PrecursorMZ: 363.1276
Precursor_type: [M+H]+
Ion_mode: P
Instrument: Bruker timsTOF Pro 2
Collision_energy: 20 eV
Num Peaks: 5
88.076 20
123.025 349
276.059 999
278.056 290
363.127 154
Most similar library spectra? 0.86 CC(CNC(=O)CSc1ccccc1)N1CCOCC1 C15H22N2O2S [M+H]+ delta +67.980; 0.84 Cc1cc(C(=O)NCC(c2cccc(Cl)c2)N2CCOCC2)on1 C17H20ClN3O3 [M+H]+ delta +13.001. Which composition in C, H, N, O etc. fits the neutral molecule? C19H20ClFN2O2. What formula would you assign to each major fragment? 276.059 C15H12ClFNO+; 123.025 C7H4FO+. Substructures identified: amide, tertiary amine, benzene ring, morpholine, aryl fluoride, aryl chloride. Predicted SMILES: O=C(NCC(c1ccc(Cl)cc1)N1CCOCC1)c1ccccc1F.
